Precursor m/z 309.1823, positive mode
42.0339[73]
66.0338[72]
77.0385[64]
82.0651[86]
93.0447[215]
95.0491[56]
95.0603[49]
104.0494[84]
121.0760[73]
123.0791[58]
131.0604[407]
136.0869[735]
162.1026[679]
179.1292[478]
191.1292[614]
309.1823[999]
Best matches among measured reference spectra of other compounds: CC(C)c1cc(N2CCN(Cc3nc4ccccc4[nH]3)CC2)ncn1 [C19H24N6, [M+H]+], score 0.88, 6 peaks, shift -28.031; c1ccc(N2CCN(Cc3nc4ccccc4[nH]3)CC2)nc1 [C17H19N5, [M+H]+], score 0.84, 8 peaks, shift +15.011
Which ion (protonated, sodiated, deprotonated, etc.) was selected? [M+H]+
Formula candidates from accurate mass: C17H20N6 (+0.3 ppm), C9H24N8O2S (+2.4 ppm), C16H30ClFS (+3.1 ppm); 12 CHNOPSFCl formulas within 5 ppm
What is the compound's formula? C17H20N6
RDB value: 11
Report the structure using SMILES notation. Cc1nccc(N2CCN(Cc3nc4ccccc4[nH]3)CC2)n1
Which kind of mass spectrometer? Orbitrap ID-X, MSn scans merged into one pseudo-MS2
Collision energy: merged NCE 20/30/40/45/60
